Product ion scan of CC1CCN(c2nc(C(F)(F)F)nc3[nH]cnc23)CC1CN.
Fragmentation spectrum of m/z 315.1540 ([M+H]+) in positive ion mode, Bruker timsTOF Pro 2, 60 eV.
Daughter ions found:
78.0150;0.19 119.0358;0.86 142.0214;0.23 145.0514;0.34 146.0474;0.23 157.0323;0.26 160.0622;0.41 163.0414;0.16 169.0327;1.00 170.0400;0.15 183.0480;0.68 184.0465;0.17 187.0232;0.33 189.0386;0.30 190.0530;0.29 196.0431;0.46 202.0472;0.17 210.0589;0.49 216.0495;0.30 230.0652;0.99
Ion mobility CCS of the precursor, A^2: 165.3
